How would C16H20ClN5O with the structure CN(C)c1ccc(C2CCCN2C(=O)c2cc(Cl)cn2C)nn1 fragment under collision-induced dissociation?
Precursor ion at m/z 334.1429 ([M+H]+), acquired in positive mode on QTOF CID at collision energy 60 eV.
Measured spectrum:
176.1189 59, 161.0950 99, 160.0874 62, 146.0737 32, 142.0058 100, 134.0853 43, 133.0774 90, 132.0812 51, 132.0685 93, 131.0610 72, 119.0613 48, 118.0655 39, 118.0530 87, 114.0109 44, 106.0656 55, 91.0545 44, 86.9998 34, 78.0342 39, 77.0389 35
